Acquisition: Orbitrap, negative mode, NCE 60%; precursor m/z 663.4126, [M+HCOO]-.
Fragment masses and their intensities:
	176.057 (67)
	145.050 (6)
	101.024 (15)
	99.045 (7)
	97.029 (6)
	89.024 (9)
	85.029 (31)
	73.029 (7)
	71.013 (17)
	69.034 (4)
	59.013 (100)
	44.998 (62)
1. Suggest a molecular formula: C36H58O8
2. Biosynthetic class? Terpenoids; Triterpenoids
3. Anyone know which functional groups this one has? alcohol, glycoside
4. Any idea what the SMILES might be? CC1OC(OC2CCC3(C)C(CCC4(C)C3C=CC3=C5CC(C)(C)CCC5(CO)C(O)CC34C)C2(C)CO)C(O)C(O)C1O
5. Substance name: Prosapogenin D
6. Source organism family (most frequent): Apiaceae
